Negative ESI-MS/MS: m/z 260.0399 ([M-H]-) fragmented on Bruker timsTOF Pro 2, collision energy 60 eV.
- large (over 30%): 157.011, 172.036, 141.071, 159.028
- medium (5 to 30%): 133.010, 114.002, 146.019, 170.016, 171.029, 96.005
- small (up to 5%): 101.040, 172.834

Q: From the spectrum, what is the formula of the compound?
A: C13H11NO3S
Q: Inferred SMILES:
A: O=C(O)CNC(=O)c1ccc(-c2ccccc2)s1
